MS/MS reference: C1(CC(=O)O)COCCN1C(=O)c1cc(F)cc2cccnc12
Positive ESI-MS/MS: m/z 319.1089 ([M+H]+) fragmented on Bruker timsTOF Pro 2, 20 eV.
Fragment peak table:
**S >30%** 174.0352 [C10H5FNO+]	217.0776 [C12H10FN2O+]	319.1092 [C16H16FN2O4+]
**M 5-30%** 192.0458	259.0884 [C14H12FN2O2+]	301.0989 [C16H14FN2O3+]
CCS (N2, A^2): 166.6
